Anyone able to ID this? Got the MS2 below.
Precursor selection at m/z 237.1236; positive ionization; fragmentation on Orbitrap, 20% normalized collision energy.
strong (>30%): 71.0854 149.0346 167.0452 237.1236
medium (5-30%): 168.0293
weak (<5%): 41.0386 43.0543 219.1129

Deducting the [M+H]+ adduct from the precursor gives 237.1236 - 1.0073 = 236.1163 Da.
Exam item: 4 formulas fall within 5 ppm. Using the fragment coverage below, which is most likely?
C12H16N2O3 +1.0 ppm, 93%
C10H18F2N2S +1.9 ppm, 65%
C9H17FN2O4 -3.9 ppm, 26%
A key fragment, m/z 149.0346, matches C7H5N2O2+ derived from C12H16N2O3 and has no counterpart in C10H18F2N2S.
The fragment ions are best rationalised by C12H16N2O3 (delta +1.0 ppm, RDBE 6).
So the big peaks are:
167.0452 C7H7N2O3+, loss of C5H10
149.0346 C7H5N2O2+, loss of C5H12O
71.0854 C5H11+, loss of C7H6N2O3
Q: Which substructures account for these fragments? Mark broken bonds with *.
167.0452 *NC(=O)c1ccc(C(=O)O)cn1
149.0346 *NC(=O)c1ccc(C(*)=O)cn1
71.0854 *CC(C)(C)C
Pretty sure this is CC(C)(C)CNC(=O)c1ccc(C(=O)O)cn1 - formula checks out as C12H16N2O3.
